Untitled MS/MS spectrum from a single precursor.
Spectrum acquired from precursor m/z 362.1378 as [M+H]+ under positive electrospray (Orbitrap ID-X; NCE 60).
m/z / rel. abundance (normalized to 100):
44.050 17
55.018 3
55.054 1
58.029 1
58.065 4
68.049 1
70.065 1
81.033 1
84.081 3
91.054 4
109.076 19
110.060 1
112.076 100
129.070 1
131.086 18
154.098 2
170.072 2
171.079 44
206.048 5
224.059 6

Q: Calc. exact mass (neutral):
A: 361.1306
Q: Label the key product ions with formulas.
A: 224.059 C10H11ClN3O+; 206.048 C10H9ClN3+; 171.079 C10H9N3+; 112.076 C6H10NO+; 109.076 C6H9N2+; 84.081 C5H10N+; 58.065 C3H8N+; 44.050 C2H6N+
Q: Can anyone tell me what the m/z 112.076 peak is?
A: C6H10NO+
Q: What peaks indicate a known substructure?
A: 84.081 = tetrahydropyridinium (piperidine type)
Q: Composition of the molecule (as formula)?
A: C17H20ClN5O2
Q: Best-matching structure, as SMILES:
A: N(C(=O)c1nc(-n2nc(C)cc2C)ccc1Cl)C1CCN(C)C(=O)C1
